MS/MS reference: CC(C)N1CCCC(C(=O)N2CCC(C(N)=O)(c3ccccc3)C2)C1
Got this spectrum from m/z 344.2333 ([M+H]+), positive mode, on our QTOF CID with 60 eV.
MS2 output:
# MEDIUM (5 to 30%)
70.066 [C4H8N+] 110.097 [C7H12N+]
# TALL (over 30%)
112.113 [C7H14N+]
